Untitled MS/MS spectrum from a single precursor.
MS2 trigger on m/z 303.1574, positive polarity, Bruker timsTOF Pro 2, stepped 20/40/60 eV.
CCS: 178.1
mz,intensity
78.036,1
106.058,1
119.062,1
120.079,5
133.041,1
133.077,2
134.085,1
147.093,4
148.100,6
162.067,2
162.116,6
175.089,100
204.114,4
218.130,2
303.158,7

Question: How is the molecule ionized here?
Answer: [M+H]+
Question: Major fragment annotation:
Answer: 204.114 C11H14N3O+, 175.089 C10H11N2O+, 148.100 C9H12N2+
Question: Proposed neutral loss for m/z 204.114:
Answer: C3H5N3O
Question: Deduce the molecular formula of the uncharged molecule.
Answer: C14H18N6O2
Question: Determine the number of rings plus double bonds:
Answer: 9
Question: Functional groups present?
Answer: amide, aniline nitrogen, pyridine, pyrrolidine
Question: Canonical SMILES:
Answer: Nc1noc(CCNC(=O)c2ccc(N3CCCC3)nc2)n1
Question: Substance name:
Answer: N-[2-(3-amino-1,2,4-oxadiazol-5-yl)ethyl]-6-(pyrrolidin-1-yl)pyridine-3-carboxamide
